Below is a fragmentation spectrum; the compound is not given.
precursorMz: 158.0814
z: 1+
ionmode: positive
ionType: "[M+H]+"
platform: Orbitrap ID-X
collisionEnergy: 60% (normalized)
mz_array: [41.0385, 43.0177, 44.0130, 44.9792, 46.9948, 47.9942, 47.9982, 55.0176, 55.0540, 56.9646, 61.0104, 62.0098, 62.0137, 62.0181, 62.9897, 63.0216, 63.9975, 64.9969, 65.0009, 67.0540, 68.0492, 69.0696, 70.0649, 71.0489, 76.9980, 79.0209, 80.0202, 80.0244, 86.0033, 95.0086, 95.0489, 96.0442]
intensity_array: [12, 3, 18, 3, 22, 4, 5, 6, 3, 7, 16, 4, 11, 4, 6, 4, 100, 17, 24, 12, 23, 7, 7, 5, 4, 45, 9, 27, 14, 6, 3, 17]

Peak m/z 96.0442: C5H6NO+. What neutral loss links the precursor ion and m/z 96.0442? C2H6O2. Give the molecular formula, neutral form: C7H11NO3. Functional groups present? carboxylic acid, lactam. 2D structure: O=C(O)CC1CCC(=O)NC1.
